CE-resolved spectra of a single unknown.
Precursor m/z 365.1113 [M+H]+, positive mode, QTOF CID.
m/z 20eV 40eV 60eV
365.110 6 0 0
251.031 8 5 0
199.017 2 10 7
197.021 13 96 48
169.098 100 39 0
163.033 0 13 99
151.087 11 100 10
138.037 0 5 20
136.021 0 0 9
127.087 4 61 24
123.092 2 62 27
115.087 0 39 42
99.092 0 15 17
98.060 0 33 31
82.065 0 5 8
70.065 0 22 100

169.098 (C8H13N2O2+) rules the low-energy spectrum, and 70.065 (C4H8N+) rules the high-energy one.
formula	C16H20N4O2S2
smiles	Cc1sc2ncnc(SCCC(=O)NC3CCCNC3=O)c2c1C
